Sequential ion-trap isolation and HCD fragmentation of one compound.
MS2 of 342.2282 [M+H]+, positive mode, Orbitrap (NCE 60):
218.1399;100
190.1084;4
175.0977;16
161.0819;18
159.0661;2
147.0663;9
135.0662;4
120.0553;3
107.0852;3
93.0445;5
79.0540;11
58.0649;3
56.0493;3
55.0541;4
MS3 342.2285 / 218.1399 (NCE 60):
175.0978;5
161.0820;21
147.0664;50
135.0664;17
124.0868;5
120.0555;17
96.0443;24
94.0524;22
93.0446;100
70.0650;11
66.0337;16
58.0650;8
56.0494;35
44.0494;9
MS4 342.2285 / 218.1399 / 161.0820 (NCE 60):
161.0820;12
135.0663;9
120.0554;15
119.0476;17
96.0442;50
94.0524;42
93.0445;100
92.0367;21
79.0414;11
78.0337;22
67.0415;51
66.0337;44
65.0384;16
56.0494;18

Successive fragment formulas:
C19H28N5O+, minus C8H12O gives C11H16N5+, minus C3H7N gives C8H9N4+
From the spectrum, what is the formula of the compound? C19H27N5O
Which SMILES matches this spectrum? O=C(CCC1CCCC1)N1CCCN(c2nnc3ccccn23)CC1
Structure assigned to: 3-CYCLOPENTYL-1-(4-{[1,2,4]TRIAZOLO[4,3-A]PYRIDIN-3-YL}-1,4-DIAZEPAN-1-YL)PROPAN-1-ONE
